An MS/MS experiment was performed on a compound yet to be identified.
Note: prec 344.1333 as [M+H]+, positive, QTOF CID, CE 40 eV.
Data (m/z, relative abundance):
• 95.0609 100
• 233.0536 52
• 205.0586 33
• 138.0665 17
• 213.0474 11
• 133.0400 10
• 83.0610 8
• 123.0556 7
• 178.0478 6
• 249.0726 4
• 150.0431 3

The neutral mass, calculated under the [M+H]+ assumption, is 344.1333 - 1.0073 = 343.1260 Da.
Searched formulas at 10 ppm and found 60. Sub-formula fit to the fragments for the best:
C14H16F3N5O2 +1.2 ppm, 100%
C9H17ClF3N9 +3.7 ppm, 100%
C16H17N5O4 -5.9 ppm, 100%
Equal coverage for C14H16F3N5O2 and C16H17N5O4 in the MS/MS; the formula we report is C14H16F3N5O2 (+1.2 ppm, RDBE 8).
The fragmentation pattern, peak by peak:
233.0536 C9H8F3N2O2+, loss of C5H9N3
213.0474 C9H7F2N2O2+, loss of C5H10FN3
205.0586 C8H8F3N2O+, loss of C6H9N3O
138.0665 C6H8N3O+, loss of C8H9F3N2O
133.0400 C7H5N2O+, loss of C7H12F3N3O
95.0609 C5H7N2+, loss of C9H10F3N3O2
83.0610 C4H7N2+, loss of C10H10F3N3O2
Putative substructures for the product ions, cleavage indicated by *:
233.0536 *C(=O)NCc1ccnc(OCC(F)(F)F)c1
205.0586 *NCc1ccnc(OCC(F)(F)F)c1
138.0665 *C(=O)NCc1cnn(C)c1
133.0400 *C(=O)NCc1ccnc(*)c1
Everything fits 3-[(1-methyl-1H-pyrazol-4-yl)methyl]-1-{[2-(2,2,2-trifluoroethoxy)pyridin-4-yl]methyl}urea, C14H16F3N5O2, SMILES Cn1cc(CNC(=O)NCc2ccnc(OCC(F)(F)F)c2)cn1.
